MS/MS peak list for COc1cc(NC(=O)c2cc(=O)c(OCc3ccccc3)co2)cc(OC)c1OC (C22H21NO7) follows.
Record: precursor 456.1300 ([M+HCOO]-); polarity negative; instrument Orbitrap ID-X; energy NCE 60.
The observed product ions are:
82.0054:74 110.0003:100 246.0048:14 289.0216:13
